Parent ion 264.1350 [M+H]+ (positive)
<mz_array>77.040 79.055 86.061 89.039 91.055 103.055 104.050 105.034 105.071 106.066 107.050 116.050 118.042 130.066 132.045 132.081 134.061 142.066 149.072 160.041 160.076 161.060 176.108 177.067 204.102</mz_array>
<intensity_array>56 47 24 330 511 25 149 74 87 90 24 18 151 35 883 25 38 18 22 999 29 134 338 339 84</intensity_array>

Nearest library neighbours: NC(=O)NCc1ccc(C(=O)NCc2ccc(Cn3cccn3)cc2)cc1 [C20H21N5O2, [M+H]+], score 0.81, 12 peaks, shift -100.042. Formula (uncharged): C13H17N3O3. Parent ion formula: C13H18N3O3+. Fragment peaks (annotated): 177.067 C9H9N2O2+; 176.108 C11H14NO+; 161.060 C10H9O2+; 160.041 C9H6NO2+; 132.045 C8H6NO+; 104.050 C7H6N+; 91.055 C7H7+; 89.039 C7H5+. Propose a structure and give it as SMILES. C1CN(C(=O)c2ccc(CNC(N)=O)cc2)CCO1. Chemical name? {[4-(morpholine-4-carbonyl)phenyl]methyl}urea. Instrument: Bruker timsTOF Pro 2. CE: 40 eV. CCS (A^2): 163.8.
